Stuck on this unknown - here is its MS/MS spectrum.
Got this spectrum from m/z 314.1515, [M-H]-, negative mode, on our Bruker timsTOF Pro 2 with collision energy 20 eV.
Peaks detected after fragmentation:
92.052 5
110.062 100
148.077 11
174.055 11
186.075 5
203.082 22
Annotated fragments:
203.082 C11H11N2O2-; 174.055 C10H8NO2-; 148.077 C9H10NO-; 110.062 C6H8NO-; 92.052 C6H6N-
Write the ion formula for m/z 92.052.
C6H6N-
Identify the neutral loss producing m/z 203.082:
C6H9NO
MolecularFormula:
C17H21N3O3
Which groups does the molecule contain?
amide, urea, benzene ring, furan
Propose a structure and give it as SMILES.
N(C)C(=O)c1cccc(CCNC(=O)N(C)Cc2ccco2)c1
